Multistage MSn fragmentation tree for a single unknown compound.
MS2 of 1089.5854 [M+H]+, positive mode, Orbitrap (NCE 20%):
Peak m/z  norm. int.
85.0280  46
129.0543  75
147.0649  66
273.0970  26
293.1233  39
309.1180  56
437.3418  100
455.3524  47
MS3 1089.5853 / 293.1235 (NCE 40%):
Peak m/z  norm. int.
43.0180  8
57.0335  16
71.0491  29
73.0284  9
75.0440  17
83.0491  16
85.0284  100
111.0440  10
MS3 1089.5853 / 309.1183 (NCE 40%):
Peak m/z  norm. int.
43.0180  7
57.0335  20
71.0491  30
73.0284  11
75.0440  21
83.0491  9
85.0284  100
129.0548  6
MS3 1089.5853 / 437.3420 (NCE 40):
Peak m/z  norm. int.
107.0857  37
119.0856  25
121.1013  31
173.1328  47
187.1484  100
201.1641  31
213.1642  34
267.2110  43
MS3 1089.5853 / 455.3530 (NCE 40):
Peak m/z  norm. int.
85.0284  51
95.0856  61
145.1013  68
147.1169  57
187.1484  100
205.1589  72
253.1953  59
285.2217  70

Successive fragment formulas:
C54H89O22+, minus C42H68O14 gives C12H21O8+
C54H89O22+, minus C42H68O13 gives C12H21O9+
C54H89O22+, minus C24H44O20 gives C30H45O2+
C54H89O22+, minus C24H42O19 gives C30H47O3+
1. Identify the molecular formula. C54H88O22
2. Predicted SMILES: CC1OC(OC2C(CO)OC(OC3C(O)C(CO)OC(OC4CCC5(C)C(CCC6(C)C5C=CC57OCC8(CCC(C)(C)CC85)C(O)CC67C)C4(C)CO)C3OC3OC(C)C(O)C(O)C3O)C(O)C2O)C(O)C(O)C1O
